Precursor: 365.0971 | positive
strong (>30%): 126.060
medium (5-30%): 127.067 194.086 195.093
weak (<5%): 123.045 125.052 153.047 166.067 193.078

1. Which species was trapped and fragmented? [M+H]+
2. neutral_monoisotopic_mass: 364.0893
3. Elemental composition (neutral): C17H17FN2O4S
4. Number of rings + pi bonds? 10
5. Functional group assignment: amide; phenol; aniline nitrogen; sulfonamide; benzene ring; aryl fluoride
6. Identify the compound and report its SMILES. C1(C(=O)Nc2cc(NS(=O)(=O)c3cc(C)ccc3O)ccc2F)CC1
7. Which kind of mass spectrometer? Bruker timsTOF Pro 2
8. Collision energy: 40 eV
9. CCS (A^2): 191.7
